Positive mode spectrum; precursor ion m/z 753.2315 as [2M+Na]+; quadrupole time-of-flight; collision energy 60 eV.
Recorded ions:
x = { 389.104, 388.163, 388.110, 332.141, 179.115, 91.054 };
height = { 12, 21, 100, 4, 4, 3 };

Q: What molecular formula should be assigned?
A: C17H20FN3O3S
Q: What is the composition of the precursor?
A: C34H40F2N6NaO6S2+
Q: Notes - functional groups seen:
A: amide; sulfone; benzene ring; pyrazole; aryl fluoride
Q: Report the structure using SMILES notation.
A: Cc1nn(-c2cccc(F)c2)cc1C(=O)N1CCS(=O)(=O)CC(C)C1
